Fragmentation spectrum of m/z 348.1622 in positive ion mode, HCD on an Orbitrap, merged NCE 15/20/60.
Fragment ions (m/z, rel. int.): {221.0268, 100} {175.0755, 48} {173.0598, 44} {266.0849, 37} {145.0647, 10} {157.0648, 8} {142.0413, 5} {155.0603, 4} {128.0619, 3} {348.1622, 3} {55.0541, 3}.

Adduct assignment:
[M+H]+
Identify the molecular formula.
C19H25NO3S
Structural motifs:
methoxy; sulfonamide; benzene ring
Compound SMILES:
CCN(C1CCCCC1)S(=O)(=O)c1ccc(OC)c2ccccc12
Identified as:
N-cyclohexyl-N-ethyl-4-methoxynaphthalene-1-sulfonamide
